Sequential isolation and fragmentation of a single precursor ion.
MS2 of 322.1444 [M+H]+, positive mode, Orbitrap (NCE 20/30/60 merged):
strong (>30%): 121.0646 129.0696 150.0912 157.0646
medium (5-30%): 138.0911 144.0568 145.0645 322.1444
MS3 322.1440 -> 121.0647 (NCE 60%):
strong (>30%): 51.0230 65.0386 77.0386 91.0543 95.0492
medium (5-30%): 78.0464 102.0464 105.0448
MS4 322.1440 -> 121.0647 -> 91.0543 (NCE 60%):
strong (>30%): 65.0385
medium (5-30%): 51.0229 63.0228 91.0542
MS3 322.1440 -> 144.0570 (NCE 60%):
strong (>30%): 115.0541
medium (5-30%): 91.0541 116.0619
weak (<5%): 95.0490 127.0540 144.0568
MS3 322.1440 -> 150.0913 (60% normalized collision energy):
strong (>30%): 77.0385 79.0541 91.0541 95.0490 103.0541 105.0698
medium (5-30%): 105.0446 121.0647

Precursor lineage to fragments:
C20H20NO3+ -(C12H11NO2)-> C8H9O+ -(CH2O)-> C7H7+
C20H20NO3+ -(C10H12NO2)-> C10H8O+
C20H20NO3+ -(C11H8O2)-> C9H12NO+
{"formula": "C20H19NO3", "smiles": "O=C(COc1ccc2ccccc2c1)NCCc1cccc(O)c1"}
